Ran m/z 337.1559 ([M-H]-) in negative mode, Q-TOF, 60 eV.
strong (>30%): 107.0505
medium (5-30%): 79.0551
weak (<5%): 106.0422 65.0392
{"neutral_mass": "338.1630", "candidate_formulas": "C20H22N2O3 (+0.4 ppm), C12H24ClFN6O2 (-0.5 ppm), C14H23N6O2P (+3.4 ppm), C10H23FN8O2S (-5.0 ppm), C19H27ClO3 (-5.0 ppm); 45 CHNOPSFCl formulas within 10 ppm", "formula": "C20H22N2O3", "fragments": "107.0505 C7H7O-; 106.0422 C7H6O-; 79.0551 C6H7-", "rdbe": "11", "smiles": "O=C(Cc1cccc(O)c1)NCc1ccccc1CN1CCCC1=O"}
